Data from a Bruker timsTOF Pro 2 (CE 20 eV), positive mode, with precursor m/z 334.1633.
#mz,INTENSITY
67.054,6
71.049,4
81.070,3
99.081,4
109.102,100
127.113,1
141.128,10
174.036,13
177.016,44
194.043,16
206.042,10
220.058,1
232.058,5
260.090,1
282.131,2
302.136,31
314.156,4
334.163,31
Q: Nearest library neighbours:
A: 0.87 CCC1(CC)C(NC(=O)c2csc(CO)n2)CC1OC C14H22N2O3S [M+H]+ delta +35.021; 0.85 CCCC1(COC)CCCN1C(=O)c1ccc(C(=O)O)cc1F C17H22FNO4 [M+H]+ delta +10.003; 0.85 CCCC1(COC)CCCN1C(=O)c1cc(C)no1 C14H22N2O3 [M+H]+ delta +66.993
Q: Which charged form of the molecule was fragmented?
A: [M+H]+
Q: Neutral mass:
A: 333.1552
Q: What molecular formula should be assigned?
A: C16H22F3NO3
Q: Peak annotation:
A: 302.136 C15H19F3NO2+; 206.042 C8H7F3NO2+; 194.043 C7H7F3NO2+; 177.016 C7H4F3O2+; 174.036 C7H6F2NO2+; 141.128 C9H17O+; 109.102 C8H13+; 67.054 C5H7+
Q: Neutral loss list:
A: CH4O (methanol) to 302.136
Q: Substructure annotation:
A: amide, methoxy, furan, trifluoromethyl
Q: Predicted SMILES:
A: CCC1(CC)C(NC(=O)c2cc(C)oc2C(F)(F)F)CC1OC
Q: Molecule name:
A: N-(2,2-diethyl-3-methoxycyclobutyl)-5-methyl-2-(trifluoromethyl)furan-3-carboxamide
